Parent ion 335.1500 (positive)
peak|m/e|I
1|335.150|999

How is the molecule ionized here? [M+H]+. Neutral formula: C19H18N4O2. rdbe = 13. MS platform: Orbitrap ID-X. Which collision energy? NCE 20.
